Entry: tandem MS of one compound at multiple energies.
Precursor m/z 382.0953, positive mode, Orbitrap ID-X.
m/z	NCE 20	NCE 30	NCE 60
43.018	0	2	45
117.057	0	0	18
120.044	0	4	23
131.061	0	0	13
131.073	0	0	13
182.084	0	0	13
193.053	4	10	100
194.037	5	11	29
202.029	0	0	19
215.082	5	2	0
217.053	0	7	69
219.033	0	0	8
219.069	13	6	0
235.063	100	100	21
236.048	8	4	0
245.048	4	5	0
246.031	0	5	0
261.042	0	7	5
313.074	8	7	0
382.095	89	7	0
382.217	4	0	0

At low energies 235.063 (C12H12ClN2O+) dominates the spectrum; 193.053 (C10H10ClN2+) does so at high energies.
Adduct: [M+H]+
Fragments: 235.063 C12H12ClN2O+, 219.069 C12H12ClN2+, 217.053 C12H10ClN2+, 194.037 C10H9ClNO+, 193.053 C10H10ClN2+, 182.084 C12H10N2+, 131.073 C9H9N+, 131.061 C8H7N2+
Formula: C20H16ClN3O3
Name: 3-acetyl-1-(3-chloro-2-methylphenyl)-5-phenyl-3a,6a-dihydropyrrolo[3,4-c]pyrazole-4,6(1H,5H)-dione
Smiles: C1(=O)C2C(C(C)=O)=NN(c3cccc(Cl)c3C)C2C(=O)N1c1ccccc1
